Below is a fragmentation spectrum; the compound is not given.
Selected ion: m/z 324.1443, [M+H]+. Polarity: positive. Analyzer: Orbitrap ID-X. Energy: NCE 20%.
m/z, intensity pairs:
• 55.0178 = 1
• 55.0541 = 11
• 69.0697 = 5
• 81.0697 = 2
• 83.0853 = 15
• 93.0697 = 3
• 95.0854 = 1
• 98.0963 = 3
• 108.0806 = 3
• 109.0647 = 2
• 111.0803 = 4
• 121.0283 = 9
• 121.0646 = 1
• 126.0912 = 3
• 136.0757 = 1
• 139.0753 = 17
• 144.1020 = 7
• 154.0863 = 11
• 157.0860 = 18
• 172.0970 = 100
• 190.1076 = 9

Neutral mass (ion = [M+H]+): 324.1443 - 1.0073 = 323.1370 Da.
18 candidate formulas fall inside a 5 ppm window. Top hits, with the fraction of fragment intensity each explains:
C16H21NO6 +0.4 ppm, 100%
C9H21N7O4S -1.7 ppm, 96%
C11H22ClN5O4 +3.1 ppm, 95%
C13H22FNO7 -3.1 ppm, 95%
C10H22N5O5P +3.6 ppm, 96%
Of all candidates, C16H21NO6 explains the product ions best (+0.4 ppm, RDBE 7).
Diagnostic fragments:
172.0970 C8H14NO3+, loss of C8H8O3
157.0860 C8H13O3+, loss of C8H9NO3
154.0863 C8H12NO2+, loss of C8H10O4
139.0753 C8H11O2+, loss of C8H11NO4
83.0853 C6H11+, loss of C10H11NO6
Fragment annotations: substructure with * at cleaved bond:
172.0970 *C(=O)CCCCCCC(=O)NO
157.0860 *OC(=O)CCCCCCC(*)=O
154.0863 *NC(=O)CCCCCCC(*)=O
139.0753 *C(=O)CCCCCCC(*)=O
We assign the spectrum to Remetinostat, formula C16H21NO6, SMILES COC(=O)c1ccc(OC(=O)CCCCCCC(=O)NO)cc1.
